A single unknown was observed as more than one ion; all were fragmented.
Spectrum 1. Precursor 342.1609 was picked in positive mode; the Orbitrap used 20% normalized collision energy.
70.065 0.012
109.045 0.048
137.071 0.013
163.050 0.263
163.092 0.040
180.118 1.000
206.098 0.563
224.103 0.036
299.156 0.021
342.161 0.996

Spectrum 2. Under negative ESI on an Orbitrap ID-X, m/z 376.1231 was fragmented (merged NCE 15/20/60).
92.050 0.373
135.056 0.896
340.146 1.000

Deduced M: 341.1536 from 342.1609 as [M+H]+; 341.1537 from 376.1231 as [M+Cl]-.
What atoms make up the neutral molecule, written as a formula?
C19H20FN3O2
Note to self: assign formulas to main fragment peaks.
from the [M+Cl]- precursor, 340.146 C19H19FN3O2-; 135.056 C7H7N2O-; 92.050 C6H6N-
Molecular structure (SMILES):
NC(=O)c1ccc(NC(=O)N2CCCC2Cc2ccc(F)cc2)cc1
